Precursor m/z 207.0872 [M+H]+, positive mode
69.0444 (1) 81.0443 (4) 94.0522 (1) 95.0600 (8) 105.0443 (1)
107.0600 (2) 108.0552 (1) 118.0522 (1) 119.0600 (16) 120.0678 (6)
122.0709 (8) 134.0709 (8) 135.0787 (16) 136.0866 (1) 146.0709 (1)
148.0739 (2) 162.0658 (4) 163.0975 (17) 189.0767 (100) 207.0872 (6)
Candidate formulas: C9H18OS2 (+0.1 ppm), C9H10N4O2 (-2.2 ppm), C8H14O6 (+4.3 ppm)
Neutral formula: C9H10N4O2
Main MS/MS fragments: 189.0767 C9H9N4O+, 163.0975 C8H11N4+, 95.0600 C5H7N2+
Structure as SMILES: Cc1nn(C)c(-n2cccn2)c1C(=O)O
Instrument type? Orbitrap ID-X
Energy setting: 30% (normalized)
